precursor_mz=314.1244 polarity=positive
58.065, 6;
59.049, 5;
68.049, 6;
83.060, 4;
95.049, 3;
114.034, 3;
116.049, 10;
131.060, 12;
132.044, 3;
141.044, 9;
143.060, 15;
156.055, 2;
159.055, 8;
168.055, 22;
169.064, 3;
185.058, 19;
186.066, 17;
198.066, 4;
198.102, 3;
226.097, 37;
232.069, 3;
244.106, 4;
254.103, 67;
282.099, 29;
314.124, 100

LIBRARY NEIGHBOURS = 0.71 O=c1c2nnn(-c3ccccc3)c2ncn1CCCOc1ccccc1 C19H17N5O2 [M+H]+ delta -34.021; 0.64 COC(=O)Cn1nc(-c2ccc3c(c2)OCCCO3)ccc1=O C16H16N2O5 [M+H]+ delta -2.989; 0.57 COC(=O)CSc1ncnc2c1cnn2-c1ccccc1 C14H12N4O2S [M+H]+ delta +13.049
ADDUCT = [M+H]+
FORMULA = C15H15N5O3
NEUTRAL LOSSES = CH4O (methanol) to 282.099
SMILES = CCC(C(=O)OC)n1cnc2c(nnn2-c2ccccc2)c1=O
INSTRUMENT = Orbitrap ID-X
COLLISION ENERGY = stepped or merged NCE 20/30/60
